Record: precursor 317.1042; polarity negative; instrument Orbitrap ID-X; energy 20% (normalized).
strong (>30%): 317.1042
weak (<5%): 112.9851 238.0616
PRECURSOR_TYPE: [M-H]-
Which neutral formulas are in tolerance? C18H14N4O2 (-0.6 ppm), C10H16ClFN8O (-1.5 ppm), C14H23Cl2F3 (-4.4 ppm), C13H22F4S2 (+4.9 ppm); 33 CHNOPSFCl formulas within 5 ppm
What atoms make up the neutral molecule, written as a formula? C18H14N4O2
In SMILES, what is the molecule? O=C(Nc1ccccc1NC(=O)c1cccnc1)c1cccnc1
